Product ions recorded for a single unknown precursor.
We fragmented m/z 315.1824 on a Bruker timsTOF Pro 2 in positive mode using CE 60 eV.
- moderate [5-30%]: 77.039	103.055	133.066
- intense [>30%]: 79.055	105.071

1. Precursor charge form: [M+H]+
2. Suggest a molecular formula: C17H22N4O2
3. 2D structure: c1(C)cc(C)cc(C(=O)N2CCN(Cc3nc(C)no3)CC2)c1
4. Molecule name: 1-(3,5-dimethylbenzoyl)-4-[(3-methyl-1,2,4-oxadiazol-5-yl)methyl]piperazine
